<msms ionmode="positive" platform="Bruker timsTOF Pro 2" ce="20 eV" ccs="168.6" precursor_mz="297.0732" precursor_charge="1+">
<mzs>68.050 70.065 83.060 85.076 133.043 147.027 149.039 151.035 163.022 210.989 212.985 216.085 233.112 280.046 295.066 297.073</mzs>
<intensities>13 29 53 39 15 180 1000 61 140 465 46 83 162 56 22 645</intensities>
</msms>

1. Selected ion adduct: [M+H]+
2. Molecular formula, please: C13H16N2O2S2
3. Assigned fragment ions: 280.046 C13H14NO2S2+, 210.989 C9H7O2S2+, 147.027 C9H7S+, 85.076 C4H9N2+, 83.060 C4H7N2+
4. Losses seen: H3N (ammonia) to 280.046
5. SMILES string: c1(S(=O)(=O)N2CCC(N)C2)c(C)sc2ccccc12
